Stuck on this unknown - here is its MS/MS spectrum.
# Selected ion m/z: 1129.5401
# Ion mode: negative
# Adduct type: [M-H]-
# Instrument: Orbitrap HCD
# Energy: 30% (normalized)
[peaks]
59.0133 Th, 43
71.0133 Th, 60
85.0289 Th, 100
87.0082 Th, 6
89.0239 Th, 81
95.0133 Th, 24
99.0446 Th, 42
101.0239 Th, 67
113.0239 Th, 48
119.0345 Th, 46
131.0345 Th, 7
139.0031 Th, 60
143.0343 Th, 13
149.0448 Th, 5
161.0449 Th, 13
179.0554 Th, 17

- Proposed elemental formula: C55H86O24
- Groups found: carboxylic acid, ester, alcohol, glycoside
- Predicted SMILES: C1(O)CC2(C)C(=CCC3C4(C)CCC(OC5OC(C(=O)O)C(OC6OC(CO)C(O)C(O)C6O)C(O)C5OC5OC(CO)C(O)C(O)C5O)C(C)(CO)C4CCC32C)C2CC(C)(C)C(OC(=O)C(C)=CC)C(O)C12COC(C)=O
- Genus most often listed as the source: Aesculus
